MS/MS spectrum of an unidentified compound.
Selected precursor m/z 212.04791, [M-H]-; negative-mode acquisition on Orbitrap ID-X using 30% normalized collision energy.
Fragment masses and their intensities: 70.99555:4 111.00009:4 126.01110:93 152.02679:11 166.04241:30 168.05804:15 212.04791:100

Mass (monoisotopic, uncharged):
213.0557
Precursor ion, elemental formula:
C10H11ClNO2-
Determine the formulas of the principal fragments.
168.05804 C9H11ClN-; 166.04241 C9H9ClN-; 152.02679 C8H7ClN-; 126.01110 C6H5ClN-; 111.00009 C6H4Cl-
What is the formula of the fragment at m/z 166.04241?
C9H9ClN-
Parent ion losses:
CO2 (carbon dioxide) to 168.05804; CH2O2 (formic acid (or H2O + CO)) to 166.04241
Top-ranked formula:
C10H12ClNO2
Double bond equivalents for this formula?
5
Please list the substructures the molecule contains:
carboxylic acid; aniline nitrogen; benzene ring; aryl chloride
Compound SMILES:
N(c1ccc(Cl)cc1)C(C)(C)C(=O)O
